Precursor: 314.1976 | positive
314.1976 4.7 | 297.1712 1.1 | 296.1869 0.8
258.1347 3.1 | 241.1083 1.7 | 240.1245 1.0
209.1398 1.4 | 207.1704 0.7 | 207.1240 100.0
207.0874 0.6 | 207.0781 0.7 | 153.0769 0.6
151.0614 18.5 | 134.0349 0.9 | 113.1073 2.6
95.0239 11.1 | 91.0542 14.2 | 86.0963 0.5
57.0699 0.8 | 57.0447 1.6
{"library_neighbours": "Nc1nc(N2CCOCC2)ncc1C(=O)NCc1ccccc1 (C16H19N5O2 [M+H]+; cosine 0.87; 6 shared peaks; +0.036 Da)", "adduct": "[M+H]+", "formula": "C17H23N5O", "fragments": "207.1240 C10H15N4O+; 151.0614 C6H7N4O+; 91.0542 C7H7+", "diagnostic_ions": "91.0542 = benzyl/tropylium", "rdbe": "9", "name": "4-AMINO-N-BENZYL-2-[BUTYL(METHYL)AMINO]PYRIMIDINE-5-CARBOXAMIDE", "smiles": "CCCCN(C)c1ncc(C(=O)NCc2ccccc2)c(N)n1", "instrument": "Orbitrap ID-X", "collision_energy": "NCE 45"}
